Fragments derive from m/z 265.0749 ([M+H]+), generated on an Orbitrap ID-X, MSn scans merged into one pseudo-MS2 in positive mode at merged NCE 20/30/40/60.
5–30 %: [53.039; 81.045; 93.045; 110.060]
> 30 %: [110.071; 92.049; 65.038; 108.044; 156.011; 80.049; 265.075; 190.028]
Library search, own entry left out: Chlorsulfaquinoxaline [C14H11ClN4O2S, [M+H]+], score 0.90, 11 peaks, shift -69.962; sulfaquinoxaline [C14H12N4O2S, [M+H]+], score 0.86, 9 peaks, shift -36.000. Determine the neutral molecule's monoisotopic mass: 264.0681. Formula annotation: C11H12N4O2S. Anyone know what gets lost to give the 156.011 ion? C5H7N3. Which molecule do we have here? sulfamerazine. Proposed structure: Cc1ccnc(NS(=O)(=O)c2ccc(N)cc2)n1.
